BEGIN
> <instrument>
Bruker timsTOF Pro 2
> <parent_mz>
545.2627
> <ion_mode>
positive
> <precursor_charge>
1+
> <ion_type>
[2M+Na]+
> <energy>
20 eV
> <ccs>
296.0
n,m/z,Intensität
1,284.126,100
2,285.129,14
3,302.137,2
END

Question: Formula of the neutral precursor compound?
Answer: C15H19NO3
Question: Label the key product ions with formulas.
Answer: 284.126 C15H19NNaO3+
